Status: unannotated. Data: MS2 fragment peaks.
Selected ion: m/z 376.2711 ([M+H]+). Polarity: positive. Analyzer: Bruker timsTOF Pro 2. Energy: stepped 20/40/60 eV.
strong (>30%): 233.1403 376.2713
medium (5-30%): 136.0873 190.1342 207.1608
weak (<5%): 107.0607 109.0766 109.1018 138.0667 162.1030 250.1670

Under [M+H]+, neutral M equals 376.2711 - 1.0073 = 375.2638 Da.
14 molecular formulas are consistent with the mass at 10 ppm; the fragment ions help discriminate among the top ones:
C20H33N5O2 +1.1 ppm, 100%
C18H38N3O3P -3.3 ppm, 69%
C19H37NO6 +4.6 ppm, 68%
C18H32F3N5 +7.6 ppm, 84%
Assigned: C20H33N5O2; ppm error +1.1; rings + double bonds 7.
Main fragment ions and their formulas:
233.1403 C12H17N4O+, loss of C8H17NO
207.1608 C11H19N4+, loss of C9H15NO2
190.1342 C11H16N3+, loss of C9H18N2O2
136.0873 C7H10N3+, loss of C13H24N2O2
Matched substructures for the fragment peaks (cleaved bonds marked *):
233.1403 *C(=O)NC1CCN(c2cc(C)nc(C)n2)CC1
207.1608 *NC1CCN(c2cc(C)nc(C)n2)CC1
190.1342 *C1CCN(c2cc(C)nc(C)n2)CC1
Output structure Cc1cc(N2CCC(NC(=O)NC3CC(C)(C)OC3(C)C)CC2)nc(C)n1, formula C20H33N5O2.
